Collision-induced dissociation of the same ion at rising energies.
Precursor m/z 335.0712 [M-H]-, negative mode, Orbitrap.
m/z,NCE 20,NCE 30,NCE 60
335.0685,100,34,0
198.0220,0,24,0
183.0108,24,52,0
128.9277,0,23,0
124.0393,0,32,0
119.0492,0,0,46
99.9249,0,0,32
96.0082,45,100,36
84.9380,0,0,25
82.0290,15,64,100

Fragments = 198.0220 C8H8NO3S-, 183.0108 C8H7O3S-, 124.0393 C6H6NO2-, 96.0082 C4H2NO2-
Formula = C15H16N2O5S
Smiles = CC(=O)c1cccc(S(=O)(=O)N2CC(N3C(=O)CCC3=O)C2)c1
